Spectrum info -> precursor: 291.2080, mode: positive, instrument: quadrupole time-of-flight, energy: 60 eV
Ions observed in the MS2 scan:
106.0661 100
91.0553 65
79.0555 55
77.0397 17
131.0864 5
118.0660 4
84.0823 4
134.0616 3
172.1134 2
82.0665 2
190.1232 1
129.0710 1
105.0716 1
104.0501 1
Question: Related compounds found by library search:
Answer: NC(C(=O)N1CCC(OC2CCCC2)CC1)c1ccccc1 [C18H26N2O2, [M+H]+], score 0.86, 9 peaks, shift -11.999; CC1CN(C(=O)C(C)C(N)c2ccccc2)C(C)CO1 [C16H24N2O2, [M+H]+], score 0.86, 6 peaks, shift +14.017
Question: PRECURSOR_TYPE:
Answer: [M+H]+
Question: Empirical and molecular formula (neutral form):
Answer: C17H26N2O2
Question: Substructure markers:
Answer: 91.0553 = benzyl/tropylium, 84.0823 = tetrahydropyridinium (piperidine type), 77.0397 = phenyl
Question: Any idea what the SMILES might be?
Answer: CC(C)COC1CCN(C(C(N)=O)c2ccccc2)CC1
Question: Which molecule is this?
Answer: 2-[4-(2-methylpropoxy)piperidin-1-yl]-2-phenylacetamide
